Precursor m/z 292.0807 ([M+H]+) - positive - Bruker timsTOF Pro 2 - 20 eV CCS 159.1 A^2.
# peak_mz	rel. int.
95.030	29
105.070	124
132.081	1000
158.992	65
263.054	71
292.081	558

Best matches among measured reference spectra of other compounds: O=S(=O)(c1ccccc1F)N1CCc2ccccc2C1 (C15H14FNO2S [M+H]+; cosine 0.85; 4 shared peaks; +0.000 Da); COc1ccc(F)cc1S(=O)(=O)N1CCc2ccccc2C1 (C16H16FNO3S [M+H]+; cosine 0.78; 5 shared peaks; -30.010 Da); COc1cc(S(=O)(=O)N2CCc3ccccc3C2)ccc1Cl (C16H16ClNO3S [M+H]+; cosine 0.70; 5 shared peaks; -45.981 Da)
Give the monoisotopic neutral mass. 291.0729
Neutral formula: C15H14FNO2S
Determine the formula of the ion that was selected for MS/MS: C15H15FNO2S+
Note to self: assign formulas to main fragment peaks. 263.054 C14H12FO2S+, 158.992 C6H4FO2S+, 105.070 C8H9+
What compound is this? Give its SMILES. O=S(=O)(c1cccc(F)c1)N1CCc2ccccc2C1
Can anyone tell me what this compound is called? 2-(3-fluorobenzenesulfonyl)-1,2,3,4-tetrahydroisoquinoline
